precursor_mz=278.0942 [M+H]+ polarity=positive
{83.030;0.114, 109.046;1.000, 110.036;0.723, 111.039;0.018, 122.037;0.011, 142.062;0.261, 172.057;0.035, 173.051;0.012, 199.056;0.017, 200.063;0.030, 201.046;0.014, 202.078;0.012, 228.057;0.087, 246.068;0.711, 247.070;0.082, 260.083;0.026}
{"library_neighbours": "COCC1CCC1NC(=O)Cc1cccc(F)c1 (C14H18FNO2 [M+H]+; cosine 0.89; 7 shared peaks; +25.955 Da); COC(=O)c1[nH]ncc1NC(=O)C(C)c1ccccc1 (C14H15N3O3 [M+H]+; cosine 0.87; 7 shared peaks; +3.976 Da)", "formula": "C13H12FN3O3", "fragments": "246.068 C12H9FN3O2+; 228.057 C12H7FN3O+; 109.046 C7H6F+", "smiles": "COC(=O)c1n[nH]cc1NC(=O)Cc1cccc(F)c1", "instrument": "Bruker timsTOF Pro 2", "collision_energy": "stepped 20/40/60 eV"}
